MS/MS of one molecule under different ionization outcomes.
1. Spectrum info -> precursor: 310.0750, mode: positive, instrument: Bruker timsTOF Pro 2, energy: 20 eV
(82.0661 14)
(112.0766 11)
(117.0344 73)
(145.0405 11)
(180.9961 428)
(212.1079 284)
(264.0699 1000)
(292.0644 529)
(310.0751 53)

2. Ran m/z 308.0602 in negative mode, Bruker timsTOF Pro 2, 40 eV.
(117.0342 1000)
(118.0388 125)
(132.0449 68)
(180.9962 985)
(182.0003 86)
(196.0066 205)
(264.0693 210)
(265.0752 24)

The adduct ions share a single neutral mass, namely 309.0677 from 310.0750 as [M+H]+, 309.0675 from 308.0602 as [M-H]-.
Assigned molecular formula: C14H15NO5S. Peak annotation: from the [M+H]+ precursor, 292.0644 C14H14NO4S+, 264.0699 C13H14NO3S+, 180.9961 C8H5O3S+, 117.0344 C8H5O+. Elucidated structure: CC1CN(S(=O)(=O)c2cccc3ccoc23)CC1C(=O)O.
